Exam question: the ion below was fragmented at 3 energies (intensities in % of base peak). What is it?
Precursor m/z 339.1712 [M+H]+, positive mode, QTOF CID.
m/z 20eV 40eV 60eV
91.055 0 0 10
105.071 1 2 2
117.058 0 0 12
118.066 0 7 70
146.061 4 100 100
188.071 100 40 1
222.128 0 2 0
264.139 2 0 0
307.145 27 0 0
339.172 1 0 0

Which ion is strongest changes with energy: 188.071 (C11H10NO2+) at the low end, 146.061 (C9H8NO+) at the high end.
Label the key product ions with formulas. 307.145 C19H19N2O2+, 188.071 C11H10NO2+, 146.061 C9H8NO+, 118.066 C8H8N+, 117.058 C8H7N+
Which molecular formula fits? C20H22N2O3
Proposed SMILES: COCc1ccccc1CNC(=O)c1ccc2c(c1)CCN2C(C)=O
Can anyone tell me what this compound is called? 1-acetyl-N-{[2-(methoxymethyl)phenyl]methyl}-2,3-dihydro-1H-indole-5-carboxamide
